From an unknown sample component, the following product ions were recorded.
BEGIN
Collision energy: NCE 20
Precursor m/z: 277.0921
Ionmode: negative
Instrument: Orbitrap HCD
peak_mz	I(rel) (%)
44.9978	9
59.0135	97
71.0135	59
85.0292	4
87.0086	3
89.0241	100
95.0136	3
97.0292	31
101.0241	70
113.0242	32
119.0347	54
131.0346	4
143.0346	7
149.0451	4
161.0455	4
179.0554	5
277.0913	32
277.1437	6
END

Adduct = [M-H]-
Formula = C11H18O8
Smiles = C=C(CCOC1OC(CO)C(O)C(O)C1O)C(=O)O
Name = Securiterpenoside
